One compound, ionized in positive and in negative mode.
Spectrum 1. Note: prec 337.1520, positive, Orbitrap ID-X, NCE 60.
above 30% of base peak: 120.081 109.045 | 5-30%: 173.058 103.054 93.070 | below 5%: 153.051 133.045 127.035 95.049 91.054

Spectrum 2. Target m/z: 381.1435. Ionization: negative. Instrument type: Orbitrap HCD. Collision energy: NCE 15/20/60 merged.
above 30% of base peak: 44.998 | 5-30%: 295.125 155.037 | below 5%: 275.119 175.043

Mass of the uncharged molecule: 336.1447 from 337.1520 as [M+H]+; 336.1453 from 381.1435 as [M+HCOO]-.
- Formula: C18H19F3N2O
- Key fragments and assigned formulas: from the [M+H]+ precursor, 173.058 C9H8F3+, 153.051 C9H7F2+, 120.081 C8H10N+, 103.054 C8H7+, 93.070 C7H9+
- Molecular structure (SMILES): c1ccccc1C(N)CNC(=O)CC(c1ccccc1)C(F)(F)F
